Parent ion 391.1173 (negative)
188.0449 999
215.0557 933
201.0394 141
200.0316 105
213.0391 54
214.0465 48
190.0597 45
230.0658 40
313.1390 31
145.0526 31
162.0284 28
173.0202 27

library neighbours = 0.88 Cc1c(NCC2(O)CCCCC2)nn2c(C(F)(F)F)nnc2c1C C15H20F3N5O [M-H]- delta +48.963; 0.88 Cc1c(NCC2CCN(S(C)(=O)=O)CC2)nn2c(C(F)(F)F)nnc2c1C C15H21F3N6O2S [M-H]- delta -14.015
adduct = [M-H]-
neutral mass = 392.1242
formula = C14H19F3N6O2S
precursor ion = C14H18F3N6O2S-
smiles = Cc1c(NCC2CCCN2S(C)(=O)=O)nn2c(C(F)(F)F)nnc2c1C
instrument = Bruker timsTOF Pro 2
collision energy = 60 eV
ccs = 183.2
